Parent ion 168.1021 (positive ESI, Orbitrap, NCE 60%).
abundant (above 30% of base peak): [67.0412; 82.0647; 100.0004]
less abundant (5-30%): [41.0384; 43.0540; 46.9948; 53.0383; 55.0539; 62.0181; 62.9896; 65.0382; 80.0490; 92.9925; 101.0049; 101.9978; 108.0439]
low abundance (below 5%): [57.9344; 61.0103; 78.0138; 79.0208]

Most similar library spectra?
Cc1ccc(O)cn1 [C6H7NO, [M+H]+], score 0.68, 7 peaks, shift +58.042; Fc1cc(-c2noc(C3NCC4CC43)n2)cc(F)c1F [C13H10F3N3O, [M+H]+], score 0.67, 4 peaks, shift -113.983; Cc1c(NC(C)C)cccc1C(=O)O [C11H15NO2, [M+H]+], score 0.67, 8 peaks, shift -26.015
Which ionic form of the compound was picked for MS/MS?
[M+H]+
What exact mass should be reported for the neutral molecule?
167.0946
Which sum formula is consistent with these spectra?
C9H13NO2
Peak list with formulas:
108.0439 C6H6NO+; 82.0647 C5H8N+; 80.0490 C5H6N+; 67.0412 C4H5N+; 41.0384 C3H5+
Proposed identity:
2-methyl-1-(propan-2-yl)-1H-pyrrole-3-carboxylic acid
Q: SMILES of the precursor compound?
Cc1c(C(=O)O)ccn1C(C)C
